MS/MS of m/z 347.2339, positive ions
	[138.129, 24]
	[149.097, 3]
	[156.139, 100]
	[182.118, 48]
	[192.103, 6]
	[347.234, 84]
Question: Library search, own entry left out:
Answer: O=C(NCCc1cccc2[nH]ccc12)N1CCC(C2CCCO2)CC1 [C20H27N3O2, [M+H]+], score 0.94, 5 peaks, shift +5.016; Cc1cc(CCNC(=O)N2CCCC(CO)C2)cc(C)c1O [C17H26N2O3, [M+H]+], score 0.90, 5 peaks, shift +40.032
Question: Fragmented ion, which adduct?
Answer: [M+H]+
Question: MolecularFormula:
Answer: C20H30N2O3
Question: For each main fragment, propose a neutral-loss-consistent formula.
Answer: 182.118 C10H16NO2+; 156.139 C9H18NO+; 138.129 C9H16N+
Question: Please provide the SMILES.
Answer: CCOc1ccccc1CCNC(=O)N1CCC(C2CCCO2)CC1
Question: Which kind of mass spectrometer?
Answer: Bruker timsTOF Pro 2
Question: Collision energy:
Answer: 20 eV
Question: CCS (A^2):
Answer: 185.2
